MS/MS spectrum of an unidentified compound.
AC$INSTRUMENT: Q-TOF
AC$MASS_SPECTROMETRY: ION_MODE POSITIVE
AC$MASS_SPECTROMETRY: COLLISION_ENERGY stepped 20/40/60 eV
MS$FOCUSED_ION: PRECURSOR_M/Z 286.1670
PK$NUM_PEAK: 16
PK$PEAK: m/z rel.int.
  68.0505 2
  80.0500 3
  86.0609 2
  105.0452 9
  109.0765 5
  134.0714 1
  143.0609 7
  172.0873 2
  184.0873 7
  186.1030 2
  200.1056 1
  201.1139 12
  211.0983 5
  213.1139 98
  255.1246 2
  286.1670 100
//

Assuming [M+H]+, what neutral mass results? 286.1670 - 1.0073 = 285.1597 Da.
How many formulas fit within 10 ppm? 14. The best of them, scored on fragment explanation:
C12H20FN5O2 -1.3 ppm, 11%
C15H19N5O +2.7 ppm, 97%
C13H24N3O2P -3.1 ppm, 11%
C11H24FNO6 +3.4 ppm, 67%
C10H19F4N5 +7.2 ppm, 79%
We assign C15H19N5O, which fits the MS/MS peaks best (+2.7 ppm; RDBE = 9).
Assign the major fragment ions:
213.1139 C12H13N4+, loss of C3H7NO
211.0983 C12H11N4+, loss of C3H9NO
201.1139 C11H13N4+, loss of C4H7NO
184.0873 C11H10N3+, loss of C4H10N2O
109.0765 C6H9N2+, loss of C9H11N3O
105.0452 C6H5N2+, loss of C9H15N3O
Fragment-to-structure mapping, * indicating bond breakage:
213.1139 *CNc1nc(-c2ccncc2)nc(C)c1C
211.0983 *CNc1nc(-c2ccncc2)nc(C)c1C
201.1139 *Nc1nc(-c2ccncc2)nc(C)c1C
184.0873 *c1nc(-c2ccncc2)nc(C)c1C
Output: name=3-{[5,6-dimethyl-2-(pyridin-4-yl)pyrimidin-4-yl]amino}-N-methylpropanamide; formula=C15H19N5O; smiles=CNC(=O)CCNc1nc(-c2ccncc2)nc(C)c1C
